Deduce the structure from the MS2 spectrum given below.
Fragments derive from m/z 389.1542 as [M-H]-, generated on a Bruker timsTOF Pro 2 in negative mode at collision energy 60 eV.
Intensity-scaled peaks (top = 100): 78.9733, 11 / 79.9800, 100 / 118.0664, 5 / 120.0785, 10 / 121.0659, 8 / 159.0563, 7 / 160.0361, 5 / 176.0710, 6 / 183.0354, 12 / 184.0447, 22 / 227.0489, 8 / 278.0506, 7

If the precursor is [M-H]-, then M = 389.1542 + 1.0073 = 390.1615 Da.
117 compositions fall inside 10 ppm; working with C20H26N2O4S (+0.4 ppm; RDBE 9).
Major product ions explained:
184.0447 C8H10NO2S-, loss of C12H15NO2
183.0354 C8H9NO2S-, loss of C12H16NO2
121.0659 C8H9O-, loss of C12H16N2O3S
79.9800 H2NO2S-, loss of C20H23NO2
78.9733 HNO2S-, loss of C20H24NO2
Assigned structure c1(C)ccc(C2CCCCCN2C(=O)c2cc(S(N)(=O)=O)cc(C)c2C)o1; molecular formula C20H26N2O4S.
